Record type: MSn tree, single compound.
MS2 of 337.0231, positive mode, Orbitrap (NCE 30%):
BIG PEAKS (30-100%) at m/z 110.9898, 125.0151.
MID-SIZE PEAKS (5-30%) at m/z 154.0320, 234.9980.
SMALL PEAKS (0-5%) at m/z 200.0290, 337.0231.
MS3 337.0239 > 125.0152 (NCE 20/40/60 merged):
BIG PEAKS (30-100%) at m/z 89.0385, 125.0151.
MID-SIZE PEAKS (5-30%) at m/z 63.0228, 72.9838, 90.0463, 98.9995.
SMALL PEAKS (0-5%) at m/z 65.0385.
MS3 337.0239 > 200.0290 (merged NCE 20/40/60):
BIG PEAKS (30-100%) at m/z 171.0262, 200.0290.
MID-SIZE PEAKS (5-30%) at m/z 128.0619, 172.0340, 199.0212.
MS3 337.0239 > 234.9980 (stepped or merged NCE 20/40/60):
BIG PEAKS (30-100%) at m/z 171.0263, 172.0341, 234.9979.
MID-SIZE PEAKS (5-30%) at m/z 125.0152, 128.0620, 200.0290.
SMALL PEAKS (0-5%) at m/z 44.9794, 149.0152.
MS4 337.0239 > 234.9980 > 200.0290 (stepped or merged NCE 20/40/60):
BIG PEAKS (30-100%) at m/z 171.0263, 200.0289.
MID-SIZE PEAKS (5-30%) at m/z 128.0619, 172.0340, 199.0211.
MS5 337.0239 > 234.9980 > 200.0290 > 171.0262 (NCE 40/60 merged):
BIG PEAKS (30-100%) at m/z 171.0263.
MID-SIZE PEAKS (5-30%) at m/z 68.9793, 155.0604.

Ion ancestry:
C15H14ClN2OS2+ -(C8H8N2OS2)-> C7H6Cl+
C15H14ClN2OS2+ -(C6H3NOS)-> C9H11ClNS+
Which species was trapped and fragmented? [M+H]+. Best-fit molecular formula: C15H13ClN2OS2. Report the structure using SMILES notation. O=C(c1cccs1)N1CCN=C1SCc1ccccc1Cl.
